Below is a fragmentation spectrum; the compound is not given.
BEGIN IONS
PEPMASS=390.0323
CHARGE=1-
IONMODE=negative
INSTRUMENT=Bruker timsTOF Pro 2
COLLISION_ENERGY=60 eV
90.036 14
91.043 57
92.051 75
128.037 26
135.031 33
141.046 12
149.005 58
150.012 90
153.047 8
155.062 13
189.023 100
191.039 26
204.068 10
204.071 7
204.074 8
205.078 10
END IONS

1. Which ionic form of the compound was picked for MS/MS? [M-H]-
2. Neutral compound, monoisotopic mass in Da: 391.0394
3. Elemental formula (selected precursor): C17H13ClN3O4S-
4. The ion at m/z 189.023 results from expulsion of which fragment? C7H7NO4S
5. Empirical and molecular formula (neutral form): C17H14ClN3O4S
6. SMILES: Cc1c(S(=O)(=O)Nc2ccc(C(=O)O)cc2)cnn1-c1ccccc1Cl
